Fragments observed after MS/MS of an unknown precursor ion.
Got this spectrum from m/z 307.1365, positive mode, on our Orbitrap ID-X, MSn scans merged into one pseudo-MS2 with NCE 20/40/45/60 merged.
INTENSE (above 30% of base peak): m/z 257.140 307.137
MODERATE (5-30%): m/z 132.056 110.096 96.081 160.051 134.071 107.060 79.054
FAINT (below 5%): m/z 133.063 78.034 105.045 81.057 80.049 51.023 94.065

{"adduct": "[M+H]+", "formula": "C15H16F2N4O", "smiles": "O=C(Cn1ncc2ncccc21)N1CCC2(CC1)CC2(F)F"}
